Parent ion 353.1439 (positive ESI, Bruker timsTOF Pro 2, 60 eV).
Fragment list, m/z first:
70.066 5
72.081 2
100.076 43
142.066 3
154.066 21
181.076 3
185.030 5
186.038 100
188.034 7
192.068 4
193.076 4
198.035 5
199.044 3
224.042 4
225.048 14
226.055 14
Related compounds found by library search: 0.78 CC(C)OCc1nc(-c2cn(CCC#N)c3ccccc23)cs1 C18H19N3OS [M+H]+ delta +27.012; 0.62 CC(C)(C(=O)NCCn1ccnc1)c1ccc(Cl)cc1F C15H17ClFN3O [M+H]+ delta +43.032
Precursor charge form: [M+H]+
Composition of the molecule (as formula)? C19H20N4OS
Write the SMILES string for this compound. N#CCCn1cc(-c2csc(CN3CCOCC3)n2)c2ccccc21
